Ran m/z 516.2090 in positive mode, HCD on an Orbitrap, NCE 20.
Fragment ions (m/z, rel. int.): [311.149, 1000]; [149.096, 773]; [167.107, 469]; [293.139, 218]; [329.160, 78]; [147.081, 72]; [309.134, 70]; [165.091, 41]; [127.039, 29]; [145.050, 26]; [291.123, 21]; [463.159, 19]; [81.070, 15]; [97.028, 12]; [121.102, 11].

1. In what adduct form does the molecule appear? [M+NH4]+
2. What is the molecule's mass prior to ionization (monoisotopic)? 498.1737
3. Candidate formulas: C19H33Cl2FN6O2S (+1.0 ppm), C13H28ClF4N10O2P (-1.5 ppm), C23H24F2N8OS (-2.0 ppm), C19H35ClF4N2O2S2 (-2.6 ppm), C23H30O12 (+2.9 ppm); 194 CHNOPSFCl formulas within 5 ppm
4. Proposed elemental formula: C23H30O12
5. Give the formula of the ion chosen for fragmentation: C23H34NO12+
6. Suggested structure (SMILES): C1=C(C(=O)OCC2OC(Oc3cc(C(=O)O)cc(O)c3O)C(O)C(O)C2O)CCC(C(C)(C)O)C1
7. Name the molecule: cypellocarpin A
8. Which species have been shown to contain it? Eucalyptus globulus, Eucalyptus cypellocarpa, Eucalyptus camaldulensis
